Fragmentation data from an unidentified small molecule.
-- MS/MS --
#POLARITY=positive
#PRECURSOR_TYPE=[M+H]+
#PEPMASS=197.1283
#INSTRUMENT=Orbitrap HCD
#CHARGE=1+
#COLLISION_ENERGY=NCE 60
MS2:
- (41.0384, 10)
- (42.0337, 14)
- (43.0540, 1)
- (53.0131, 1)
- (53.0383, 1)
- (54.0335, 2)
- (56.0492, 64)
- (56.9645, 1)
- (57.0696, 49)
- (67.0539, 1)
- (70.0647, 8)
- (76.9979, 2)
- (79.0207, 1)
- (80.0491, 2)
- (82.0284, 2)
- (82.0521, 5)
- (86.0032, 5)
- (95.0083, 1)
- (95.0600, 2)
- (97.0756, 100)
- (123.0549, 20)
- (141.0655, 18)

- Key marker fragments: 57.0696 = butyl cation
- Elemental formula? C10H16N2O2
- Name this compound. 1-tert-butyl-3,5-dimethyl-1H-pyrazole-4-carboxylic acid
- Suggested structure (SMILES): Cc1nn(C(C)(C)C)c(C)c1C(=O)O
